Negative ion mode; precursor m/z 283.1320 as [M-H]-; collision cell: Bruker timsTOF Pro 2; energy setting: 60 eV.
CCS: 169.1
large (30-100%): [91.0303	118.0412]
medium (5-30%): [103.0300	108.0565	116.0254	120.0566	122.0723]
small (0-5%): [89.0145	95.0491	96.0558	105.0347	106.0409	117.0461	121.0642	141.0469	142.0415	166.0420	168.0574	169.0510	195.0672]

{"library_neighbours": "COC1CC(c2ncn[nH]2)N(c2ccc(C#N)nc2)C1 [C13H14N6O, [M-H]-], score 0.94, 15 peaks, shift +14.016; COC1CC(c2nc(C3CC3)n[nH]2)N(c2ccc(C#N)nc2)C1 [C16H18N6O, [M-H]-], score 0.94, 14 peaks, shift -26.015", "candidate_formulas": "C14H16N6O (+2.5 ppm), C16H22F2S (-6.2 ppm), C11H26ClN2O2P (-9.7 ppm); 26 CHNOPSFCl formulas within 10 ppm", "formula": "C14H16N6O", "fragments": "122.0723 C6H8N3-; 120.0566 C6H6N3-; 118.0412 C6H4N3-; 108.0565 C5H6N3-; 91.0303 C5H3N2-", "smiles": "COC1CC(c2nc(C)n[nH]2)N(c2ccc(C#N)nc2)C1", "name": "5-[(2S,4R)-4-methoxy-2-(3-methyl-1H-1,2,4-triazol-5-yl)pyrrolidin-1-yl]pyridine-2-carbonitrile"}
